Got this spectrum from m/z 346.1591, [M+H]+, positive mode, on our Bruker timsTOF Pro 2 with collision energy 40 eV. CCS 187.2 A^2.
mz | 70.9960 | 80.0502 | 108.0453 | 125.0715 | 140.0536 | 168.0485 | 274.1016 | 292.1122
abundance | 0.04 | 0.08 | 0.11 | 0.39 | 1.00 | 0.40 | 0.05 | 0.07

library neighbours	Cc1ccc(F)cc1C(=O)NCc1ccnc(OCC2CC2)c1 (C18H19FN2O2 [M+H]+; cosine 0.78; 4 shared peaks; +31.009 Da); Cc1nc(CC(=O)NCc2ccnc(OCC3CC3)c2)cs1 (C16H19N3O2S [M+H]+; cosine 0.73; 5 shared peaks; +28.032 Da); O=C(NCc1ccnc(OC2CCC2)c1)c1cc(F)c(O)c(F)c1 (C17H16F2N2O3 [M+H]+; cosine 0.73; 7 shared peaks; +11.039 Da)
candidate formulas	C18H23N3O2S (+2.1 ppm), C15H22ClF2N5 (-3.9 ppm), C11H28N3O5PS (+9.0 ppm); 59 CHNOPSFCl formulas within 10 ppm
formula	C18H23N3O2S
precursor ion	C18H24N3O2S+
fragments	292.1122 C14H18N3O2S+, 274.1016 C14H16N3OS+, 168.0485 C8H10NOS+, 140.0536 C7H10NS+, 125.0715 C6H9N2O+, 108.0453 C6H6NO+, 80.0502 C5H6N+
smiles	c1sc(C(C)C)nc1CC(=O)NCc1ccnc(OCC2CC2)c1
name	N-{[2-(cyclopropylmethoxy)pyridin-4-yl]methyl}-2-[2-(propan-2-yl)-1,3-thiazol-4-yl]acetamide
